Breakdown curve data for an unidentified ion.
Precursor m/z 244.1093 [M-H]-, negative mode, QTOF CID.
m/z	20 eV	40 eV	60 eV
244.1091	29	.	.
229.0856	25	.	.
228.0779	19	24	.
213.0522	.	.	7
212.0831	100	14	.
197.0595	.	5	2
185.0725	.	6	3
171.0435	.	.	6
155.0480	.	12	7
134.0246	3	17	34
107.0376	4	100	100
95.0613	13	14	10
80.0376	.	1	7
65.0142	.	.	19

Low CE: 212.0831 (C12H10N3O-) most intense. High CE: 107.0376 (C6H5NO-) most intense.
Question: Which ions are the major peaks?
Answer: 229.0856 C12H11N3O2-, 228.0779 C12H10N3O2-, 212.0831 C12H10N3O-, 134.0246 C7H4NO2-, 107.0376 C6H5NO-, 95.0613 C5H7N2-, 65.0142 C3HN2-
Question: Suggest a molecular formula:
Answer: C13H15N3O2
Question: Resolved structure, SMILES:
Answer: CCc1cc(C(=O)Nc2ccccc2OC)[nH]n1
